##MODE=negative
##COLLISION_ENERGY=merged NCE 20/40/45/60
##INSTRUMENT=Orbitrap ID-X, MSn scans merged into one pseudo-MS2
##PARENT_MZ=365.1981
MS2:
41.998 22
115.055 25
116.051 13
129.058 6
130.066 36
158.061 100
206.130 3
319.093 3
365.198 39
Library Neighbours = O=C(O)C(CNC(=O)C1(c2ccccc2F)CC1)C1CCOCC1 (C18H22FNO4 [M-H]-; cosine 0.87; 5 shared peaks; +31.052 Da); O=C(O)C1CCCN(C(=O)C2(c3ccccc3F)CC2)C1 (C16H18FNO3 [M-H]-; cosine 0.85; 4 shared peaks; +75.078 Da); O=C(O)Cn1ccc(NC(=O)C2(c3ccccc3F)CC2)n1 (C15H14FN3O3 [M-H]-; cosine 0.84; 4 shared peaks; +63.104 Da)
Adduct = [M-H]-
Formula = C21H26N4O2
Diagnostic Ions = 41.998 = cyanate
Smiles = Cn1cc(C(=O)NCCC2C(=O)Nc3ccccc32)c(C2CCCCC2)n1
